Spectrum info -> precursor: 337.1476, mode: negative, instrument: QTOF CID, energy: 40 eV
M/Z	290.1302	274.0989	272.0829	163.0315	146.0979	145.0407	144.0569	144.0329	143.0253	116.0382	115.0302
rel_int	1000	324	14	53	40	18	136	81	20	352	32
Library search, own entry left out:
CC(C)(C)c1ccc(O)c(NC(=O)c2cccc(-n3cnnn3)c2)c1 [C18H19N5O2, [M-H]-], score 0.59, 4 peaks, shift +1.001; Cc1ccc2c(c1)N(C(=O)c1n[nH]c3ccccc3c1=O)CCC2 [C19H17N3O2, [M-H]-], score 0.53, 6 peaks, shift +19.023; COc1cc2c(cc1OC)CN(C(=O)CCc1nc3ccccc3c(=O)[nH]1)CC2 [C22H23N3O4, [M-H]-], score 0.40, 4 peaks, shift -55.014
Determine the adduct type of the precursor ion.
[M-H]-
How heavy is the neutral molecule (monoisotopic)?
338.1543
Based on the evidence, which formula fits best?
C19H19FN4O
Peak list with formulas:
290.1302 C18H16N3O-, 146.0979 C10H12N-, 144.0569 C8H6N3-
SMILES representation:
CC(C)(CNC(=O)c1ccc(-n2cnnc2)cc1)c1ccccc1F
Title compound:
N-[2-(2-fluorophenyl)-2-methylpropyl]-4-(4H-1,2,4-triazol-4-yl)benzamide
